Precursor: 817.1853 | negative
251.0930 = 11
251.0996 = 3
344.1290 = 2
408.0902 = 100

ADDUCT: [2M-H]-
FORMULA: C18H15N7O3S
INSTRUMENT: Bruker timsTOF Pro 2
COLLISION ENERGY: 40 eV
CCS: 262.9
